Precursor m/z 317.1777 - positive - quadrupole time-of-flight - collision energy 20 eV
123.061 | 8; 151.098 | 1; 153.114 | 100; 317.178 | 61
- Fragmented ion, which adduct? [M+H]+
- Candidate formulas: C19H25ClN2 (-0.6 ppm), C17H21FN4O (+1.5 ppm), C11H26ClFN4O3 (+8.5 ppm); 25 CHNOPSFCl formulas within 10 ppm
- What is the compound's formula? C17H21FN4O
- Fragment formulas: 153.114 C7H13N4+, 123.061 C8H8F+
- What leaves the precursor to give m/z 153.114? C10H9FO
- Assigned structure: CC(CC(=O)N1CCC(c2nnc[nH]2)CC1)c1ccccc1F
- What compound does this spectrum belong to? 3-(2-fluorophenyl)-1-[4-(4H-1,2,4-triazol-3-yl)piperidin-1-yl]butan-1-one
